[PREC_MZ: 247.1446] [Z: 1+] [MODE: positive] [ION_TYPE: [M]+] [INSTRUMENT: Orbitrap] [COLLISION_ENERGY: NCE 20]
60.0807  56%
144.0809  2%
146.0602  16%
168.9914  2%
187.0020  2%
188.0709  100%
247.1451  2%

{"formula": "C14H19N2O2+", "diagnostic_ions": "60.0807 = protonated trimethylamine", "np_class": "Alkaloids; Tryptophan alkaloids; Simple indole alkaloids", "name": "Hypaphorine", "smiles": "C[N+](C)(C)C(Cc1c[nH]c2ccccc12)C(=O)O"}
